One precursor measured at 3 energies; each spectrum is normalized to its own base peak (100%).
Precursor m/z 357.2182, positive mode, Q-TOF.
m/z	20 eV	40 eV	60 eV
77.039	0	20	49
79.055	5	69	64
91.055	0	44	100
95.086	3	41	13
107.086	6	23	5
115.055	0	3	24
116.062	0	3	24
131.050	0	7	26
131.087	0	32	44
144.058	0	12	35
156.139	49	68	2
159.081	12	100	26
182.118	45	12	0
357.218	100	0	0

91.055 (C7H7+) becomes the base peak at high energy, while 357.218 (C21H29N2O3+) holds that role at low energy.
ADDUCT	[M+H]+
FRAGMENTS	182.118 C10H16NO2+; 159.081 C11H11O+; 156.139 C9H18NO+; 144.058 C10H8O+; 131.087 C10H11+; 131.050 C9H7O+; 116.062 C9H8+; 115.055 C9H7+
FORMULA	C21H28N2O3
SMILES	COCC1(C2CCC2)CN(C(=O)NCCc2c(C)oc3ccccc23)C1
